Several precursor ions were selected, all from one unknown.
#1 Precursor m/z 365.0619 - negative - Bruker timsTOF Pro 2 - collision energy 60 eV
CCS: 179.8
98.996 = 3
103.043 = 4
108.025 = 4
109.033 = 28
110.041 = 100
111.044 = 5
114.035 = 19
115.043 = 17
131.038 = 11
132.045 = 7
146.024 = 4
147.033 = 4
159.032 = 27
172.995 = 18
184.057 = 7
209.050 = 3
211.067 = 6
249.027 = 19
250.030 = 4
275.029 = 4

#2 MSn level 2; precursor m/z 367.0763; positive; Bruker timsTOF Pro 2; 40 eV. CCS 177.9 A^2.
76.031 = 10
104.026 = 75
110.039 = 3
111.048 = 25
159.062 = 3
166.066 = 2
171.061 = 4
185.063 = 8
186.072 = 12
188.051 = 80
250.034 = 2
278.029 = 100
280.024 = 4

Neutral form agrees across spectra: 366.0692 from 365.0619 as [M-H]-; 366.0690 from 367.0763 as [M+H]+.
formula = C16H15FN2O5S
fragments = from the [M+H]+ precursor, 278.029 C13H9FNO3S+; 104.026 C7H4O+; 76.031 C6H4+
smiles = COC(=O)CNC(=O)c1cccc(S(=O)(=O)Nc2ccc(F)cc2)c1
